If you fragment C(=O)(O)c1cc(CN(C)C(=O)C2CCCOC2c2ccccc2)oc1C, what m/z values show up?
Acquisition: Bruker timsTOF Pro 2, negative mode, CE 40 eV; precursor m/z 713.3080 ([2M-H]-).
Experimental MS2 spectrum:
- large (30-100%): 312.1614 [C19H22NO3-], 356.1512 [C20H22NO5-]
- medium (5-30%): 258.1119 [C15H16NO3-]
- small (0-5%): 218.1145
